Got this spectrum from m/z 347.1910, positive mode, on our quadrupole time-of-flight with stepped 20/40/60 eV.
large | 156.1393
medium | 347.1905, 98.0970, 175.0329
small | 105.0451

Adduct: [M+H]+
Formula: C18H26N4OS
Groups: alcohol, secondary amine, tertiary amine, pyridine, piperidine, thiazole
Smiles: CC(O)CN1CCC(CNCc2csc(-c3ccccn3)n2)CC1
